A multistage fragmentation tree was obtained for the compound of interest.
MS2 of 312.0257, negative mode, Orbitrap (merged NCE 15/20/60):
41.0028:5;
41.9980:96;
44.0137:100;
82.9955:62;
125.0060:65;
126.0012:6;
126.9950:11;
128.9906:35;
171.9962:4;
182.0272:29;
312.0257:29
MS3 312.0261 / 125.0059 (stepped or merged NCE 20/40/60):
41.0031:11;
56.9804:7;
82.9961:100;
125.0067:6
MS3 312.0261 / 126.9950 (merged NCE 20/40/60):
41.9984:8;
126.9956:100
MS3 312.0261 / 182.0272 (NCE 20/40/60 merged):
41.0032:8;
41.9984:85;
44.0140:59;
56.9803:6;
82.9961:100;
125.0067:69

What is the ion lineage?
C14H12ClFNO2S-, minus C8H7ClFNO gives C6H5OS-
C14H12ClFNO2S-, minus C6H4ClF gives C8H8NO2S-
adduct	[M-H]-
formula	C14H13ClFNO2S
smiles	O=C(NCCC(O)c1cccs1)c1c(F)cccc1Cl
